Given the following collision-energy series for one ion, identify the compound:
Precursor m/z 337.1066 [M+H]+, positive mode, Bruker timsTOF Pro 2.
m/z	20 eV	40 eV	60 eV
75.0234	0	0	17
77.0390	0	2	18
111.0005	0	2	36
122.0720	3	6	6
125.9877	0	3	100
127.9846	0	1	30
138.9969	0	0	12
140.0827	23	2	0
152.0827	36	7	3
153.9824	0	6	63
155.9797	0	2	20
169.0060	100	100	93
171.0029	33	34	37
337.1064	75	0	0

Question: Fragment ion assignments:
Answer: 169.0060 C8H6ClO2+, 152.0827 C7H10N3O+, 140.0827 C6H10N3O+, 111.0005 C6H4Cl+, 77.0390 C6H5+, 75.0234 C6H3+
Question: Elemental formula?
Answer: C15H17ClN4O3
Question: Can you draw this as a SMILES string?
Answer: c1(OC)cccc(Cl)c1C(=O)NCC1CCOC1c1ncn[nH]1
Question: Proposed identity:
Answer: 2-chloro-6-methoxy-N-{[(2S,3S)-2-(1H-1,2,4-triazol-5-yl)oxolan-3-yl]methyl}benzamide
